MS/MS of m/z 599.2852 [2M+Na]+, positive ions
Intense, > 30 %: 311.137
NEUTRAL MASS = 288.1474
FORMULA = C16H20N2O3
INSTRUMENT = Bruker timsTOF Pro 2
COLLISION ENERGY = stepped 20/40/60 eV
CCS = 242.2
